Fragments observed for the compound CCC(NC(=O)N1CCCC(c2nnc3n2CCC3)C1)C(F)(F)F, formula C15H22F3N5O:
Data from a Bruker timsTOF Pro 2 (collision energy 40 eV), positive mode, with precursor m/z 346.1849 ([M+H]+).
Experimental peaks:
strong (>30%): 219.125 [C11H15N4O+]
medium (5-30%): 193.145 [C10H17N4+] 176.119 [C10H14N3+] 164.119 [C9H14N3+] 136.087 [C7H10N3+]
weak (<5%): 163.111 190.098 [C10H12N3O+] 162.103 124.088
Collision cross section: 178.0
